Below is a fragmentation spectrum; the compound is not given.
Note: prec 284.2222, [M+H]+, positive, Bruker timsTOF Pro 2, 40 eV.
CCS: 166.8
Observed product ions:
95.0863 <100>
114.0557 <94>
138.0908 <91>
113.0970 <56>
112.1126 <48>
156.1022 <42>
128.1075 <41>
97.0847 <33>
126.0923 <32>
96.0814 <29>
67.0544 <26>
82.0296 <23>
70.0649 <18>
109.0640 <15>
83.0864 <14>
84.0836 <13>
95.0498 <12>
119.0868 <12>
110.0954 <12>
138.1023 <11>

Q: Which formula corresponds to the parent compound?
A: C16H29NO3
Q: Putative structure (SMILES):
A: CC1C(CO)CCCN1C(=O)C1CC(C)(C)OC1(C)C
